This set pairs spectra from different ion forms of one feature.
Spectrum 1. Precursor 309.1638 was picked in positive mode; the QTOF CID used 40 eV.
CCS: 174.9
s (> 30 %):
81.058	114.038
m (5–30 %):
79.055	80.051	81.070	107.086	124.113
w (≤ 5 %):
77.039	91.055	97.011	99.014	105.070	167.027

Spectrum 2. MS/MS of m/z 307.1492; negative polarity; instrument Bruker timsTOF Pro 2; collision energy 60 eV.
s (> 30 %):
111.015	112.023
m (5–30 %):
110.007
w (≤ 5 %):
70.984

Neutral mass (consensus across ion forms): 308.1565 from 309.1638 as [M+H]+, 308.1565 from 307.1492 as [M-H]-
Formula	C16H24N2O2S
Fragments	from the [M+H]+ precursor, 114.038 C5H8NS+; 107.086 C8H11+; 81.058 C5H7N+; 80.051 C5H6N+; 79.055 C6H7+
Smiles	CCOC1CC(NC(=O)Nc2cscc2C)C12CCCC2
